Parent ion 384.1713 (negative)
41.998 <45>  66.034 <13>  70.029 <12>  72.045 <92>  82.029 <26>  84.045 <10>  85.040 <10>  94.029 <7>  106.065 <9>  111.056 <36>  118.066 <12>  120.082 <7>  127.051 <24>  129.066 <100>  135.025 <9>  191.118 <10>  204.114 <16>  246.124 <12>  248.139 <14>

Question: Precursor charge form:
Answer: [M-H]-
Question: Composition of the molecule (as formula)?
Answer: C21H24FN3O3
Question: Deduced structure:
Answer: CCc1cnccc1CNC(=O)C1CC(O)CN1C(=O)Cc1ccccc1F
Question: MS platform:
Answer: Orbitrap ID-X
Question: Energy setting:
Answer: NCE 60
